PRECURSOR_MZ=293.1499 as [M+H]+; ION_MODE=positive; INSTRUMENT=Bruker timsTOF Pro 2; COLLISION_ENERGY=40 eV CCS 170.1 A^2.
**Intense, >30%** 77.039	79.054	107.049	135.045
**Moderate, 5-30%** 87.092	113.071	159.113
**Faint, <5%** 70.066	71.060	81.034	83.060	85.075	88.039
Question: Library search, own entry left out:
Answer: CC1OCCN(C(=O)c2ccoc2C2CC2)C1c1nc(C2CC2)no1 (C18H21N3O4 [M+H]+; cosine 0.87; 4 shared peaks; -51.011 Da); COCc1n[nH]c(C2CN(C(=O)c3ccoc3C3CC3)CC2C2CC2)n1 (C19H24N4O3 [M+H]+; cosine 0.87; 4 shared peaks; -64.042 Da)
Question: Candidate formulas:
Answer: C15H20N2O4 (+1.1 ppm), C16H16N6 (-3.5 ppm), C14H25ClO4 (-5.2 ppm), C6H19F3N8S (+7.1 ppm); 23 CHNOPSFCl formulas within 10 ppm
Question: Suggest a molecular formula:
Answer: C15H20N2O4
Question: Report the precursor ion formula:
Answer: C15H21N2O4+
Question: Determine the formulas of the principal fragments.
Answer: 159.113 C7H15N2O2+, 135.045 C8H7O2+, 113.071 C5H9N2O+, 107.049 C7H7O+, 87.092 C4H11N2+, 79.054 C6H7+, 77.039 C6H5+
Question: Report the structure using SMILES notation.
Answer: CCOC(=O)N1CCN(C(=O)C2CC2c2ccco2)CC1
